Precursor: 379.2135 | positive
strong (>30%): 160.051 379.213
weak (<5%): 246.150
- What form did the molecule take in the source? [M+H]+
- Formula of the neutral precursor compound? C22H26N4O2
- what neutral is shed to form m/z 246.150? C7H7N3
- Number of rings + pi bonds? 12
- 2D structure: Cc1ccc(CCN(CC2CCCO2)C(=O)c2cnn3ccc(C)nc23)cc1
- Instrument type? Bruker timsTOF Pro 2
- Collision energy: 20 eV
- CCS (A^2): 191.0
